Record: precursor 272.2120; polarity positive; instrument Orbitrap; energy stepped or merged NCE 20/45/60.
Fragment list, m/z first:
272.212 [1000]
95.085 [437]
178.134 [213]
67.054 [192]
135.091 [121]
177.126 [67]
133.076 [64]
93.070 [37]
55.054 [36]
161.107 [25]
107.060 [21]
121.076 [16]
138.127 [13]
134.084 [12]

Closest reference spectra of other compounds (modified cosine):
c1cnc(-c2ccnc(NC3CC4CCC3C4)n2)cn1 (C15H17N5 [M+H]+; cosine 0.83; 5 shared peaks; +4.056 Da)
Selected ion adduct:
[M+H]+
Possible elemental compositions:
C17H25N3 (-0.5 ppm), C7H23F2N9 (+1.0 ppm), C14H26FN3O (-4.7 ppm)
Elemental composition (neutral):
C17H25N3
Write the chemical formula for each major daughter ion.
178.134 C10H16N3+; 177.126 C10H15N3+; 135.091 C8H11N2+; 133.076 C8H9N2+; 95.085 C7H11+; 93.070 C7H9+; 67.054 C5H7+; 55.054 C4H7+
2D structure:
Nc1ccc(N2CCN(C3CC4CCC3C4)CC2)cc1
